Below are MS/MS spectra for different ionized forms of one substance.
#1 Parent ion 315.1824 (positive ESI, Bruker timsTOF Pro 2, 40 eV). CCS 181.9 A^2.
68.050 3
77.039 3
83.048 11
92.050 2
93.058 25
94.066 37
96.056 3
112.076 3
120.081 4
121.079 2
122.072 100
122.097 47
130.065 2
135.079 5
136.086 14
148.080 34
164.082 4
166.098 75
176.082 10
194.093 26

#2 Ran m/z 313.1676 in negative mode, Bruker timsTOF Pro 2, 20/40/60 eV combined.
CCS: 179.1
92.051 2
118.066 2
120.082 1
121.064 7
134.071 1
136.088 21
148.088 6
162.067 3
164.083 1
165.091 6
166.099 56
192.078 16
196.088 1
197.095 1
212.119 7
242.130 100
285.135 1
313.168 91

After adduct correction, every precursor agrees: 314.1751 from 315.1824 as [M+H]+; 314.1749 from 313.1676 as [M-H]-.
1. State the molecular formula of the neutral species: C17H22N4O2
2. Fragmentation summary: from the [M-H]- precursor, 242.130 C14H16N3O-, 192.078 C9H10N3O2-, 166.099 C8H12N3O-, 148.088 C8H10N3-, 136.088 C7H10N3-
3. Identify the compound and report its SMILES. n1nc(C2CCOCC2)[nH]c1CC(=O)N(CC)c1ccccc1
